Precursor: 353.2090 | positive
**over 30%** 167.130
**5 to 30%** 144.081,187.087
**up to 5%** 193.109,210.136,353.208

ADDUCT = [M+H]+
FORMULA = C19H24N6O
SMILES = Cc1cc(N2CCN(C(=O)NCCc3cc4ccccc4[nH]3)CC2)n[nH]1
INSTRUMENT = Bruker timsTOF Pro 2
COLLISION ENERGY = 20 eV
CCS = 177.9
